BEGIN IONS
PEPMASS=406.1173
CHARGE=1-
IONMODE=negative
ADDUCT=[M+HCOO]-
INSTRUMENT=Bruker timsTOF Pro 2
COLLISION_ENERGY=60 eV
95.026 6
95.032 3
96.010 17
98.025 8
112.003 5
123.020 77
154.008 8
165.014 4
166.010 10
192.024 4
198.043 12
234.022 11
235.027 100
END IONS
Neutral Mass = 361.1193
Formula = C18H20ClN3O3
Smiles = CC(C)N1CC(NC(=O)Cc2coc(-c3ccc(Cl)cc3)n2)CC1=O
